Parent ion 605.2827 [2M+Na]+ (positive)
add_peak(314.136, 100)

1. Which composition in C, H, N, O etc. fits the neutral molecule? C16H21NO4
2. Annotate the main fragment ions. 314.136 C16H21NNaO4+
3. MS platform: Bruker timsTOF Pro 2
4. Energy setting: 40 eV
5. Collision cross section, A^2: 238.5
